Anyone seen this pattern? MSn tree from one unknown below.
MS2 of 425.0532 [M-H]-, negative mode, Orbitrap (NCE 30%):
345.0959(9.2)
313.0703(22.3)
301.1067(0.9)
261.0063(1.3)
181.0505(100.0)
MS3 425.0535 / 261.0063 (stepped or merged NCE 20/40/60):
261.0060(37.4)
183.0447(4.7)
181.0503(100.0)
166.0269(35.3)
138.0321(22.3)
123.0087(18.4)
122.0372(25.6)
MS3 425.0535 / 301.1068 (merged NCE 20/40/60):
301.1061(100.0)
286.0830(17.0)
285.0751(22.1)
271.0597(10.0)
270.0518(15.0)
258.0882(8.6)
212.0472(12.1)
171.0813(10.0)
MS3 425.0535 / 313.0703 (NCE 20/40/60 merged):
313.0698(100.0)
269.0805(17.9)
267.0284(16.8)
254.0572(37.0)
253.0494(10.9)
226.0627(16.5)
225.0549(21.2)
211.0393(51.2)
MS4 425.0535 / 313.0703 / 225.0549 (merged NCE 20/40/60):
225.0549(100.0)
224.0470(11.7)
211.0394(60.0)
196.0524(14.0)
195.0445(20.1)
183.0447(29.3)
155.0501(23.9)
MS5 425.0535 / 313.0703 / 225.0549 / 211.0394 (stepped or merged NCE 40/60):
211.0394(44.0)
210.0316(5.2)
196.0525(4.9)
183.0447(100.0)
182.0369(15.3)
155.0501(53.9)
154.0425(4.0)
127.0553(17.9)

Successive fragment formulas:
C18H17O10S-, minus C9H8O3 gives C9H9O7S-
C18H17O10S-, minus CO5S gives C17H17O5-
C18H17O10S-, minus CH4O4S gives C17H13O6-
formula: C18H18O10S
smiles: COC(=O)c1cc(OS(=O)(=O)O)cc(OC)c1C(=O)c1c(O)cc(C)cc1OC
